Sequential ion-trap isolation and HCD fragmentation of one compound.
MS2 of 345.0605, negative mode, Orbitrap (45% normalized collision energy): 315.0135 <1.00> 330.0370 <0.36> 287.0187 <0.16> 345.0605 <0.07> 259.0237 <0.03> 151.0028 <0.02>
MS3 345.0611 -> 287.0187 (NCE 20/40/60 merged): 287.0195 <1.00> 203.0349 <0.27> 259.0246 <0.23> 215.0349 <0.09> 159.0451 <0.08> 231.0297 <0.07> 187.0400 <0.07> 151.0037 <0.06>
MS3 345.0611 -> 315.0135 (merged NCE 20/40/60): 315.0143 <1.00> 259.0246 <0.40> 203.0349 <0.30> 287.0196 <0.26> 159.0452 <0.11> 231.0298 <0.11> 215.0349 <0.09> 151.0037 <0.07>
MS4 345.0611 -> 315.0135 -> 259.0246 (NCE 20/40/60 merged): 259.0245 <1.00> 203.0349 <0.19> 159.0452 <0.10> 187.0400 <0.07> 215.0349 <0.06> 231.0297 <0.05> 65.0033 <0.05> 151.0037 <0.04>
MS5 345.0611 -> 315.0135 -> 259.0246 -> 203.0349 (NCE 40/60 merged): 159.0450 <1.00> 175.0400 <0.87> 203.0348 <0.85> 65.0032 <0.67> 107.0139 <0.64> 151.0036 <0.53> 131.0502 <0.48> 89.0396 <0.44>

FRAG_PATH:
C17H13O8- -(C3H6O)-> C14H7O7-
C17H13O8- -(C2H6)-> C15H7O8- -(C2O2)-> C13H7O6- -(C2O2)-> C11H7O4-
Q: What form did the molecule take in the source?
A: [M-H]-
Q: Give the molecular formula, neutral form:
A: C17H14O8
Q: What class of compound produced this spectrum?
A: Phenylpropanoids and polyketides > Flavonoids
Q: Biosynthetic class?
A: Shikimates and Phenylpropanoids / Flavonoids / Flavonols
Q: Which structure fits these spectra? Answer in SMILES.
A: COc1cc(-c2oc3cc(O)cc(O)c3c(=O)c2O)cc(OC)c1O
Q: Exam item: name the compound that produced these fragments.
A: Syringetin
Q: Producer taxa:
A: Pinus halepensis, Pinus brutia
